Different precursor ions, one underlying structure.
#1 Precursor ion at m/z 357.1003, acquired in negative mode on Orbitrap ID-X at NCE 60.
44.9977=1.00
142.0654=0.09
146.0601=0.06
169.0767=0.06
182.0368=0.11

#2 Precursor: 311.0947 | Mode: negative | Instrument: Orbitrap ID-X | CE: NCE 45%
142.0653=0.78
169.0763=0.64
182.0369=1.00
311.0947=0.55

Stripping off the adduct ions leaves 312.1021 from 357.1003 as [M+HCOO]-; 312.1020 from 311.0947 as [M-H]-.
Formula	C18H17ClN2O
Fragments	from the [M+HCOO]- precursor, 182.0368 C9H9ClNO-; 169.0767 C11H9N2-; 146.0601 C9H8NO-; 142.0654 C10H8N-
Name	N-[(3-CHLOROPHENYL)METHYL]-3-(1H-INDOL-6-YL)PROPANAMIDE
Smiles	O=C(CCc1ccc2cc[nH]c2c1)NCc1cccc(Cl)c1
